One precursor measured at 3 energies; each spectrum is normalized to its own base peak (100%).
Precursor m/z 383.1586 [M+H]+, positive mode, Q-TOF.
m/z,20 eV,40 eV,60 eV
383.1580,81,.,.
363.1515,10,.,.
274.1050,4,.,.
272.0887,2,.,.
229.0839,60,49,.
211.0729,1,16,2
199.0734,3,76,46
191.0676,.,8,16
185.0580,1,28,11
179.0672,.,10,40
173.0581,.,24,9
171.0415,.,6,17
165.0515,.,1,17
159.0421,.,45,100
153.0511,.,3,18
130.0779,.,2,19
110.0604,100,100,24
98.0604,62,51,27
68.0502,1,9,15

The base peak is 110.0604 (C6H8NO+) when the collision energy is low and 159.0421 (C8H6F3+) when it is high.
Q: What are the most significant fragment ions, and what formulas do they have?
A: 229.0839 C12H12F3O+; 211.0729 C12H10F3+; 199.0734 C11H10F3+; 185.0580 C10H8F3+; 179.0672 C11H9F2+; 173.0581 C9H8F3+; 171.0415 C9H6F3+; 165.0515 C10H7F2+
Q: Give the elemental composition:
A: C19H21F3N2O3
Q: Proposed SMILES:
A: C(F)(F)(F)c1cccc(C2(C(=O)NCc3c(C)noc3C)CCOCC2)c1
